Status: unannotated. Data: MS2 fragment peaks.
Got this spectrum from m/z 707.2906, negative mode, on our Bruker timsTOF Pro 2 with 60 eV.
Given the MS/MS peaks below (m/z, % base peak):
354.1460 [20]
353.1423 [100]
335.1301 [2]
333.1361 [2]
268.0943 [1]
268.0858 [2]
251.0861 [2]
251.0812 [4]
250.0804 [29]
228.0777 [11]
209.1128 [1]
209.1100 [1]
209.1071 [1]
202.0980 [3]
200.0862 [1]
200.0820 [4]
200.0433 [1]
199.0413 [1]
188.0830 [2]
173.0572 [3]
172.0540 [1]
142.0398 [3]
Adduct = [2M-H]-
Formula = C19H19FN4O2
Smiles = CCN(CC(=O)NCc1ccc(F)cc1)C(=O)c1ccc2[nH]cnc2c1
